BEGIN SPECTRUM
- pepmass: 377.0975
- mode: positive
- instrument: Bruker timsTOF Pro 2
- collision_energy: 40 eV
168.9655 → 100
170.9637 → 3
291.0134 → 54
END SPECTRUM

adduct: [M+H]+
formula: C17H21BrN4O
smiles: c1(Cn2nc(C)c(C(=O)N3CCNCC3)c2C)cccc(Br)c1
